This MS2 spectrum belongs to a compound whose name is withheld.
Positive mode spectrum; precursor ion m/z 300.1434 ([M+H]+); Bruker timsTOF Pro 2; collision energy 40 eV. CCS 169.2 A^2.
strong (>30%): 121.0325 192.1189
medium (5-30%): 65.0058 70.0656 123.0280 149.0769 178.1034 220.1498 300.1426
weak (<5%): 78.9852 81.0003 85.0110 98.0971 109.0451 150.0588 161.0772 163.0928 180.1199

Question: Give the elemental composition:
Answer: C15H22FNO2S
Question: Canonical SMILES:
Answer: CS(=O)(=O)CCCN1CCC(c2ccc(F)cc2)CC1
